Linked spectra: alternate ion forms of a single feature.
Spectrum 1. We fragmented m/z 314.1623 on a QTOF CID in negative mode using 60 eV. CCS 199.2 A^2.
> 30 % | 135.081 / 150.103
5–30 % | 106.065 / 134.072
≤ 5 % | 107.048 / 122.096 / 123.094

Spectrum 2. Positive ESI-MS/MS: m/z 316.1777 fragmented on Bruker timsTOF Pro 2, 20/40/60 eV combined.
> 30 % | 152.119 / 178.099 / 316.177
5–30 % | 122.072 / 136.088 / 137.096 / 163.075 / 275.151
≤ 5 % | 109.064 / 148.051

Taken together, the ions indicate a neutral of 315.1696 from 314.1623 as [M-H]-; 315.1704 from 316.1777 as [M+H]+.
formula	C16H21N5O2
fragments	from the [M+H]+ precursor, 178.099 C9H12N3O+; 152.119 C8H14N3+; 148.051 C7H6N3O+; 136.088 C7H10N3+; 122.072 C6H8N3+
smiles	Cc1noc(C2CC2)c1NC(=O)Nc1ccc(C(C)(C)C)nn1
